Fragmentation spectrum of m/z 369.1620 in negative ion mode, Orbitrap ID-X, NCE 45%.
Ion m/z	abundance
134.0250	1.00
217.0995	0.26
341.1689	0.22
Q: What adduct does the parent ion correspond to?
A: [M-H]-
Q: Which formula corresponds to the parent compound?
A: C21H23FN2O3
Q: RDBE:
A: 11
Q: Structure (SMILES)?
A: C1CN(C(C)c2ccccc2F)CCC1C(=O)Nc1ccc2c(c1)OCO2
